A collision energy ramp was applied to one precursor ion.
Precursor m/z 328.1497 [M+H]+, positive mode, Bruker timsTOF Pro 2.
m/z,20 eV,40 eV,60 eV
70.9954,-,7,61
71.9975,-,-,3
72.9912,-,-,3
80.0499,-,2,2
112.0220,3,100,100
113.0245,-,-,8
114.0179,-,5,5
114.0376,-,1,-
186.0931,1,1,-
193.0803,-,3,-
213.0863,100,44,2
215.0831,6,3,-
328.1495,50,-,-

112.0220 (C5H6NS+) becomes the base peak at high energy, while 213.0863 (C10H14FN2S+) holds that role at low energy.
fragments: 213.0863 C10H14FN2S+, 112.0220 C5H6NS+
formula: C15H22FN3O2S
smiles: C1(N(C)CC2CC(F)CN2Cc2csc(C)n2)CCOC1=O
